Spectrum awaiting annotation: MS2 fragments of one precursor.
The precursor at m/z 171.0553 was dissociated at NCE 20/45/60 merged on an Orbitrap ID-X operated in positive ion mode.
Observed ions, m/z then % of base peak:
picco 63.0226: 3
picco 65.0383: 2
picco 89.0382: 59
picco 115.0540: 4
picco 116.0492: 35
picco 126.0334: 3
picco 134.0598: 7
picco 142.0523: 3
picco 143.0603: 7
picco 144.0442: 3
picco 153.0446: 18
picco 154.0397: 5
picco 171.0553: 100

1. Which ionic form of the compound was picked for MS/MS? [M+H-H2O]+
2. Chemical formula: C10H8N2O2
3. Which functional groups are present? carboxylic acid, benzene ring, pyrazole
4. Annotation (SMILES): O=C(O)c1ccccc1-c1cn[nH]c1
5. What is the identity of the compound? 2-(1H-pyrazol-4-yl)benzoic acid
